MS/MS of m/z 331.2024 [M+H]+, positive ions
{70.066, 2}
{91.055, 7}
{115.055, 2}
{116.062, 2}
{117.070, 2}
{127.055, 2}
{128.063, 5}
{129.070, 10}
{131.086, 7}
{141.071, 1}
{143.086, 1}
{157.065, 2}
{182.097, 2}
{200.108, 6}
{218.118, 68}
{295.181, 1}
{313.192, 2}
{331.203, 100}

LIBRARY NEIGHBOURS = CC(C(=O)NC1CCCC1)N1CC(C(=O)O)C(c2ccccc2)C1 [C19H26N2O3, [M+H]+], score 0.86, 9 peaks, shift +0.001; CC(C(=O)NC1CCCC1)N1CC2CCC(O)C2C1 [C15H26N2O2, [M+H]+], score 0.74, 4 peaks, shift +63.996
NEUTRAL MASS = 330.1943
FORMULA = C19H26N2O3
PRECURSOR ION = C19H27N2O3+
GROUPS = carboxylic acid, amide, tertiary amine, benzene ring, piperidine
SMILES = C1CCC1CNC(=O)CN1CCC(c2ccccc2C(=O)O)CC1
INSTRUMENT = Bruker timsTOF Pro 2
COLLISION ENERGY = 20/40/60 eV combined
CCS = 190.4
